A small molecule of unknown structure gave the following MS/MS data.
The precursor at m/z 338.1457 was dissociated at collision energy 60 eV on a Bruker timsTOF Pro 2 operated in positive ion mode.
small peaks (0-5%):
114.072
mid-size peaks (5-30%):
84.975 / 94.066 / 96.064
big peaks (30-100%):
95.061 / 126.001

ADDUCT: [M+H]+
FORMULA: C15H20FN5OS
SMILES: Cc1nscc1C(=O)NCC1CC(F)CN1Cc1nccn1C
